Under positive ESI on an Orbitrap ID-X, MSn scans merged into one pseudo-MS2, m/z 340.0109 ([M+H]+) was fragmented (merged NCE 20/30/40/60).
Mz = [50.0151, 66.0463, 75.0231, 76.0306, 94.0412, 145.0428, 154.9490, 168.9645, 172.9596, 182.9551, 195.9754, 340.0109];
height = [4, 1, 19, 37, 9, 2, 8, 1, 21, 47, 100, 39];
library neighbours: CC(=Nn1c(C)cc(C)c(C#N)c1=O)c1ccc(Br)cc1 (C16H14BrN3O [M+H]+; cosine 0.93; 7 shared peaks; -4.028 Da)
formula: C13H14BrN3OS
smiles: CCC1SC(NN=C(C)c2ccc(Br)cc2)=NC1=O
